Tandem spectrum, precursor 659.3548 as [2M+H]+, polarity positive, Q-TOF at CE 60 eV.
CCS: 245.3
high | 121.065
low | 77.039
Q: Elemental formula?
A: C18H23N3O3
Q: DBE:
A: 9
Q: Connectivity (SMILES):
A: COc1ccc(COCC(=O)N2CCCC(c3ccn[nH]3)C2)cc1
Q: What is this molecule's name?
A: 2-[(4-methoxyphenyl)methoxy]-1-[3-(1H-pyrazol-5-yl)piperidin-1-yl]ethan-1-one
